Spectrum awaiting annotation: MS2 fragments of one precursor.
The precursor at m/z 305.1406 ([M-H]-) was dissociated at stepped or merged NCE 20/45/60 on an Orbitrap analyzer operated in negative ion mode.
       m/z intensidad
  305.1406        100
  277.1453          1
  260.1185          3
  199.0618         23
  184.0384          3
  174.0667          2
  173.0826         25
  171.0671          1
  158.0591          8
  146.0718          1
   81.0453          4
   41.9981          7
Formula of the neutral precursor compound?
C18H18N4O
Can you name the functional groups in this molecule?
amide, benzene ring, pyridine, imidazole
Annotation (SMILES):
c1cc(C)cc(C(=O)Nc2ccc(-n3ccnc3C)nc2)c1C
